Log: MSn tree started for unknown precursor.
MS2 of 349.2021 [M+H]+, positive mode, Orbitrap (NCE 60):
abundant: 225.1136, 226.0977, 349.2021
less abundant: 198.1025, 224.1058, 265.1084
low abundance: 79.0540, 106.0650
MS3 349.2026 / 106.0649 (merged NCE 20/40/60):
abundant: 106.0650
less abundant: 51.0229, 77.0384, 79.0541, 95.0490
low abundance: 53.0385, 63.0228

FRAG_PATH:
C21H25N4O+, minus C14H17N3O gives C7H8N+
FORMULA: C21H24N4O
SMILES: Cc1ccn2cc(-c3ccc(NC(=O)CCC4CCCC4)cc3)nc2n1
NAME: 3-CYCLOPENTYL-N-(4-{7-METHYLIMIDAZO[1,2-A]PYRIMIDIN-2-YL}PHENYL)PROPANAMIDE
